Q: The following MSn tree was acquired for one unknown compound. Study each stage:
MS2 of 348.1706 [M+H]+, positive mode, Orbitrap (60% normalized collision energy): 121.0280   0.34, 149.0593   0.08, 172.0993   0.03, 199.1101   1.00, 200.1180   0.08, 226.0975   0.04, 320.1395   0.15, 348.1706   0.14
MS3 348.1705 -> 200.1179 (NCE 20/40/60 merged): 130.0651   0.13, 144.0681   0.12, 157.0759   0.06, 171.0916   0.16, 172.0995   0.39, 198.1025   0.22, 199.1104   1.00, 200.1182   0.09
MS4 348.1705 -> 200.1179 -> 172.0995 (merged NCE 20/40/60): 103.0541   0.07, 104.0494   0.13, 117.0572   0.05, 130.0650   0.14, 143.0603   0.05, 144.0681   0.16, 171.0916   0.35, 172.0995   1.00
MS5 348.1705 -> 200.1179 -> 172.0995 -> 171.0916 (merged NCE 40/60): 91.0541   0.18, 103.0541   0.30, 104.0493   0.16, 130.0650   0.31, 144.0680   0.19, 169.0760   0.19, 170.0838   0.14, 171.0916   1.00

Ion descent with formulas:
C21H22N3O2+ -(C9H8O2)-> C12H14N3+ -(CH2N)-> C11H12N2+ -(H)-> C11H11N2+
Formula:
C21H21N3O2
Enter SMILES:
CCOc1ccc(C(=O)Nc2cccc(-c3cnc4n3CCC4)c2)cc1
